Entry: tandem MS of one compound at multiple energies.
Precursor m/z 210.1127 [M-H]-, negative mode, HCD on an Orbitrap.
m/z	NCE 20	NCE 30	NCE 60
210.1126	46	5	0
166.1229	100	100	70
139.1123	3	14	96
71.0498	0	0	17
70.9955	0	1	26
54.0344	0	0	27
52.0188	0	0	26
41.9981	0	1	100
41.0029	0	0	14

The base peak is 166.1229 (C10H16NO-) when the collision energy is low and 41.9981 (CNO-) when it is high.
FRAGMENTS: 166.1229 C10H16NO-; 139.1123 C9H15O-; 71.0498 C4H7O-; 54.0344 C3H4N-; 52.0188 C3H2N-; 41.9981 CNO-; 41.0029 C2HO-
FORMULA: C11H17NO3
SMILES: O=C(O)C1CN(C(=O)C2CCCCC2)C1
NAME: 1-cyclohexanecarbonylazetidine-3-carboxylic acid
